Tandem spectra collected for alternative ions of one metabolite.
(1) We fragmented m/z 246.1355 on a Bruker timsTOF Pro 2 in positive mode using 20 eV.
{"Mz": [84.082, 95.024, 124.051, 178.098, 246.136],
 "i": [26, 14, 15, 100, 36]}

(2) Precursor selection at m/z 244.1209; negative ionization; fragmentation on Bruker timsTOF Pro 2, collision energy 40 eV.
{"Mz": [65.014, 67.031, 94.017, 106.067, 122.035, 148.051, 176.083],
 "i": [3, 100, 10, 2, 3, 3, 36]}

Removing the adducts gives 245.1282 from 246.1355 as [M+H]+, 245.1282 from 244.1209 as [M-H]-.
{"formula": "C12H15N5O", "fragments": "from the [M+H]+ precursor, 178.098 C9H12N3O+, 124.051 C5H6N3O+, 95.024 C4H3N2O+, 84.082 C5H10N+", "name": "3-(1H-pyrazol-1-yl)-1-(1H-pyrazole-5-carbonyl)piperidine", "smiles": "O=C(c1ccn[nH]1)N1CCCC(n2cccn2)C1"}
